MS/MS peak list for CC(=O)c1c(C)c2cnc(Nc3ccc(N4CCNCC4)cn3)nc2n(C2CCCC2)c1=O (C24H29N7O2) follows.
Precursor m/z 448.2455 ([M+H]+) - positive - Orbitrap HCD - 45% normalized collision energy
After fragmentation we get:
{83.0600, 0.092} (C4H7N2+)
{162.1022, 0.096} (C9H12N3+)
{298.1299, 0.083}
{319.1304, 0.027} (C17H15N6O+)
{325.1412, 0.030}
{337.1407, 0.053} (C17H17N6O2+)
{362.1725, 0.051} (C19H20N7O+)
{380.1832, 1.000} (C19H22N7O2+)
